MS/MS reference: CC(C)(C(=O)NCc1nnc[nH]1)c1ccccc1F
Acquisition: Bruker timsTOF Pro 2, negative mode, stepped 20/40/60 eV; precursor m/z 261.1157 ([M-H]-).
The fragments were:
> 30 %: 160.0768. 5–30 %: 241.1095; 145.0537. ≤ 5 %: 144.0470.
CCS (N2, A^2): 165.8
